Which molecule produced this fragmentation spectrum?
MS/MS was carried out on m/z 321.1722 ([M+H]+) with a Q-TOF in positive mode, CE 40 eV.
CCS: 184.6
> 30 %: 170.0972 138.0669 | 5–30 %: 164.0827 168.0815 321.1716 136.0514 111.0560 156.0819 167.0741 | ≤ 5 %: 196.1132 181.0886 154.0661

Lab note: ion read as [M+H]+, so M = 321.1722 - 1.0073 = 320.1649 Da.
Searched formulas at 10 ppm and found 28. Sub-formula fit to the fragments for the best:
C16H21FN4O2 +0.2 ppm, 100%
C11H22ClFN8 +2.9 ppm, 87%
C19H20N4O +3.8 ppm, 100%
C9H18F2N10O +5.0 ppm, 100%
C16H24N4OS -6.7 ppm, 100%
Parsimony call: C19H20N4O (+3.8 ppm, RDBE 12) beats C16H21FN4O2, which covers the fragments equally but needs more heteroatom kinds.
Fragment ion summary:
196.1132 C14H14N+, loss of C5H7N3O
170.0972 C12H12N+, loss of C7H9N3O
168.0815 C12H10N+, loss of C7H11N3O
167.0741 C12H9N+, loss of C7H12N3O
164.0827 C8H10N3O+, loss of C11H11N
156.0819 C11H10N+, loss of C8H11N3O
138.0669 C6H8N3O+, loss of C13H13N
136.0514 C6H6N3O+, loss of C13H15N
111.0560 C5H7N2O+, loss of C14H14N2
The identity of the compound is Cn1ccnc(N2CCC(c3cccc4cnccc34)CC2)c1=O, formula C19H20N4O.
